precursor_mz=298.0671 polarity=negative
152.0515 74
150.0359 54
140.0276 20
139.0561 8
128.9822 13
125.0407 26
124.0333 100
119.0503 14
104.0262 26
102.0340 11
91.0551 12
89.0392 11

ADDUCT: [M-H]-
CANDIDATE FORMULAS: C12H14FN3O3S (+1.3 ppm), C10H16F2NO5P (+3.2 ppm), C17H11F2NO2 (-4.7 ppm); 48 CHNOPSFCl formulas within 10 ppm
FORMULA: C12H14FN3O3S
FRAGMENTS: 139.0561 C8H8FO-, 125.0407 C7H6FO-, 119.0503 C8H7O-, 91.0551 C7H7-, 89.0392 C7H5-
SMILES: COc1ccc(S(=O)(=O)Nc2c[nH]nc2C)c(C)c1F
NAME: 3-fluoro-4-methoxy-2-methyl-N-(3-methyl-1H-pyrazol-4-yl)benzene-1-sulfonamide
INSTRUMENT: Bruker timsTOF Pro 2
COLLISION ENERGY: 60 eV
CCS: 164.6
